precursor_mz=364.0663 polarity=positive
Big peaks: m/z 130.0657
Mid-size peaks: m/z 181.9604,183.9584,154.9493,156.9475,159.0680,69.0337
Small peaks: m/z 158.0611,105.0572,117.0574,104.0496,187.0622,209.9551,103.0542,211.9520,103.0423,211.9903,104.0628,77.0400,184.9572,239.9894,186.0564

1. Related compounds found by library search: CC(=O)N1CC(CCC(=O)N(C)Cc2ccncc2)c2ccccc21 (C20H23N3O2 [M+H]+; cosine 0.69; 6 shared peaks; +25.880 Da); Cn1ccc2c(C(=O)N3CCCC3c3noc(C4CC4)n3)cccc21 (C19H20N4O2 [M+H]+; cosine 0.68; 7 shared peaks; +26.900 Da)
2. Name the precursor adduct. [M+H]+
3. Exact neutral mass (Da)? 363.0582
4. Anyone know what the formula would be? C16H18BrN3O2
5. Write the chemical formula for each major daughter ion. 181.9604 C7H5BrN+, 159.0680 C10H9NO+, 154.9493 C6H4Br+, 130.0657 C9H8N+, 69.0337 C4H5O+
6. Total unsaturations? 9
7. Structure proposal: CC(C)(C)c1noc(C2CCN(c3ccccc3Br)C2=O)n1
8. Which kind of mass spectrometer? Bruker timsTOF Pro 2
9. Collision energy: 60 eV
10. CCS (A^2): 175.1
